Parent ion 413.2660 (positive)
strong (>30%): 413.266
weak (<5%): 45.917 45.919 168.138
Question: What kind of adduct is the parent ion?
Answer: [M+H]+
Question: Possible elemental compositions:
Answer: C22H32N6O2 (+0.1 ppm), C21H42ClFO2S (+2.2 ppm), C20H42FO3PS (+2.7 ppm), C21H37ClN4O2 (-4.3 ppm); 28 CHNOPSFCl formulas within 5 ppm
Question: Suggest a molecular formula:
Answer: C22H32N6O2
Question: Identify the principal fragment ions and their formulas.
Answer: 168.138 C10H18NO+
Question: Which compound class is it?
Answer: Piperidines
Question: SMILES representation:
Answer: C1c2c(-c3nc(C4CC4)no3)nn(C)c2CCN1C(=O)CC1CCN(C(C)C)CC1
Question: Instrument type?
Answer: Orbitrap ID-X
Question: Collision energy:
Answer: NCE 20%
